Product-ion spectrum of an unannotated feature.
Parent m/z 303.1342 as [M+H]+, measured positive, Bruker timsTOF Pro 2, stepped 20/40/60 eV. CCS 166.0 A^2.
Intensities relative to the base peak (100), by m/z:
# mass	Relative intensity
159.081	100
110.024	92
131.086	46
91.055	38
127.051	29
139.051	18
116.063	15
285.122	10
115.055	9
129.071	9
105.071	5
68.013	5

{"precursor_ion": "C16H19N2O4+", "fragments": "159.081 C11H11O+; 131.086 C10H11+; 110.024 C5H4NO2+", "diagnostic_ions": "91.055 = benzyl/tropylium", "formula": "C16H18N2O4", "rdbe": "9", "groups": "carboxylic acid, amide, benzene ring", "smiles": "Cc1ccccc1CC(CNC(=O)c1ncoc1C)C(=O)O"}
